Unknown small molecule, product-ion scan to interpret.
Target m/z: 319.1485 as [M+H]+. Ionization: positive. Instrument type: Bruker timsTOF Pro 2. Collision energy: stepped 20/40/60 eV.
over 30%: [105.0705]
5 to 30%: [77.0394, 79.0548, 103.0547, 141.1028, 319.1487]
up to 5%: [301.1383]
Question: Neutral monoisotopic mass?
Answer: 318.1402
Question: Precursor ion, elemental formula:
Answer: C17H23N2O2S+
Question: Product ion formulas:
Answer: 141.1028 C7H13N2O+, 105.0705 C8H9+, 103.0547 C8H7+, 79.0548 C6H7+, 77.0394 C6H5+
Question: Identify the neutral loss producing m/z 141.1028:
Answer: C10H10OS
Question: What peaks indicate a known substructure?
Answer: 77.0394 = phenyl
Question: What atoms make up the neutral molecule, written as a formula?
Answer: C17H22N2O2S
Question: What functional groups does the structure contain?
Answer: amide, lactam, thioether, benzene ring
Question: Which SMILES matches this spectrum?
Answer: Cc1ccc(CSCC(=O)NC2CCN(C3CC3)C2=O)cc1
Question: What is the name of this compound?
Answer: N-(1-cyclopropyl-2-oxopyrrolidin-3-yl)-2-{[(4-methylphenyl)methyl]sulfanyl}acetamide
